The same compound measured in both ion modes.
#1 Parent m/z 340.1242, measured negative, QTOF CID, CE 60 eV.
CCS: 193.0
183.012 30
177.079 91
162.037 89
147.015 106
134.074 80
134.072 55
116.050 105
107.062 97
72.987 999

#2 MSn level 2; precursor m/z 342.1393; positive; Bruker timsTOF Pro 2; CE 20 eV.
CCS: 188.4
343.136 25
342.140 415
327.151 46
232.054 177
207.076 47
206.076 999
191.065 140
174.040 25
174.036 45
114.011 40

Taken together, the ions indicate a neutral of 341.1315 from 340.1242 as [M-H]-, 341.1320 from 342.1393 as [M+H]+.
1. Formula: C17H19N5OS
2. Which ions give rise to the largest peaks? from the [M-H]- precursor, 134.072 C7H8N3-; 107.062 C6H7N2-
3. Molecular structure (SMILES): Cc1ccc(Cc2nnc(NC(=O)NC3CCCC3C#N)s2)cc1
